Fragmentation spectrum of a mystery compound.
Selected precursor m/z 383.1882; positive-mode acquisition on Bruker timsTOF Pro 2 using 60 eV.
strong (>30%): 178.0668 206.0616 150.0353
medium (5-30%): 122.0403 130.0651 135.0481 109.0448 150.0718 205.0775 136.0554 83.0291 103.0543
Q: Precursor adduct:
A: [M+H]+
Q: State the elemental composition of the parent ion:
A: C21H24FN4O2+
Q: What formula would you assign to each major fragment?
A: 206.0616 C11H9FNO2+; 178.0668 C10H9FNO+; 150.0353 C8H5FNO+
Q: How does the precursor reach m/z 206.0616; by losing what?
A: C10H15N3
Q: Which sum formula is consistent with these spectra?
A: C21H23FN4O2
Q: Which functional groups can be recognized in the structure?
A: amide, lactam, aniline nitrogen, benzene ring, pyridine, piperazine, aryl fluoride
Q: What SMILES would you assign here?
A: Cc1ccnc(N2CCN(C(=O)c3cc(N4CCCC4=O)ccc3F)CC2)c1
Q: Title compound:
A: 1-{4-fluoro-3-[4-(4-methylpyridin-2-yl)piperazine-1-carbonyl]phenyl}pyrrolidin-2-one
